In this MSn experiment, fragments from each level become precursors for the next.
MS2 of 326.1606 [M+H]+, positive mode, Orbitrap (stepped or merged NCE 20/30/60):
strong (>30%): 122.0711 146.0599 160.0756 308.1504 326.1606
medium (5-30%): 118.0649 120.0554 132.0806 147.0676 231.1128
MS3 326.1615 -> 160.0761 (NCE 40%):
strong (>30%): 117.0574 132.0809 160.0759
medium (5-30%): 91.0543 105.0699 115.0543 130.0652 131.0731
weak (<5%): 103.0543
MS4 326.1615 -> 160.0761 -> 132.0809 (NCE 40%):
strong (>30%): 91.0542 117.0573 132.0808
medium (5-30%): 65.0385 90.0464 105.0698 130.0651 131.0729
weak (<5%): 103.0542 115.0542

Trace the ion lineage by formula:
C17H20N5O2+ -(C7H10N4O)-> C10H10NO+ -(CO)-> C9H10N+
Formula	C17H19N5O2
Smiles	Cn1ccc2c(OCC(=O)NCCNc3ncccn3)cccc21
